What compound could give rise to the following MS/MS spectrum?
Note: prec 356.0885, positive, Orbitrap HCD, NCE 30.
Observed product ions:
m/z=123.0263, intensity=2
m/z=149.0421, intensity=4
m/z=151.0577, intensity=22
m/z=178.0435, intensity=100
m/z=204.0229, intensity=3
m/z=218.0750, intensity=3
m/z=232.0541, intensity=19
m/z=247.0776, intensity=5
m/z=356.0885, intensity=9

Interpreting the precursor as [M+H]+ gives M = 356.0885 - 1.0073, i.e. 355.0812 Da.
We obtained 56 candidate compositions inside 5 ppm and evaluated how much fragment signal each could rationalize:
C18H17N3OS2 -0.2 ppm, 100%
C10H13N9O4S +0.3 ppm, 100%
C13H20F2NO4PS -1.8 ppm, 100%
C15H15F2N3O3S +2.8 ppm, 100%
C15H18FN3O2S2 -3.4 ppm, 100%
NOTE: C18H17N3OS2 and C10H13N9O4S tie on coverage -> reporting C18H17N3OS2 (-0.2 ppm, RDBE 12)
Which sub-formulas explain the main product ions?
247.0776 C12H13N3OS+, loss of C6H5S
232.0541 C11H10N3OS+, loss of C7H8S
218.0750 C11H12N3S+, loss of C7H6OS
204.0229 C9H6N3OS+, loss of C9H12S
178.0435 C8H8N3S+, loss of C10H10OS
151.0577 C9H11S+, loss of C9H7N3OS
149.0421 C9H9S+, loss of C9H9N3OS
Matched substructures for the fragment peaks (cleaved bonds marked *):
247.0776 *C(CC)C(=O)Nc1nnc(-c2ccccc2)s1
232.0541 *CC(*)C(=O)Nc1nnc(-c2ccccc2)s1
204.0229 *C(=O)Nc1nnc(-c2ccccc2)s1
178.0435 *Nc1nnc(-c2ccccc2)s1
The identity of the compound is CCC(Sc1ccccc1)C(=O)Nc1nnc(-c2ccccc2)s1, formula C18H17N3OS2.
